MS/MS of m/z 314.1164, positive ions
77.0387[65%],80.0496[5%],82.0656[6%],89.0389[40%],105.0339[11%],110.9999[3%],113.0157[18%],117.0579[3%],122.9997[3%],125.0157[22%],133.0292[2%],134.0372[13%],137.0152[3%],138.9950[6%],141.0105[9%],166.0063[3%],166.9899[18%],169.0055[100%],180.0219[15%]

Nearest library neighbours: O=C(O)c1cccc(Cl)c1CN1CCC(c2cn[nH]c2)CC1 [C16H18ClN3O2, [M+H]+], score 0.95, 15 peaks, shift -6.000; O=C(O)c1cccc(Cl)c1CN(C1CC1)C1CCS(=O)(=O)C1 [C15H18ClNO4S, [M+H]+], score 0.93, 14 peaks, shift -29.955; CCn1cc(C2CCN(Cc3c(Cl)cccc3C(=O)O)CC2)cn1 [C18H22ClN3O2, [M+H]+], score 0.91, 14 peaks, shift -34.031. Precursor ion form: [M+H]+. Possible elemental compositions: C15H20ClNO4 (+3.3 ppm), C13H22ClF2NOS (+4.0 ppm), C13H16FN3O5 (+5.5 ppm), C18H16FNO3 (-7.3 ppm); 47 CHNOPSFCl formulas within 10 ppm. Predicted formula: C15H20ClNO4. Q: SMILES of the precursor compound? COCC1CC(OC)CN1Cc1c(Cl)cccc1C(=O)O. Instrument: Bruker timsTOF Pro 2. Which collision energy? 60 eV. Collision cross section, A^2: 162.9.
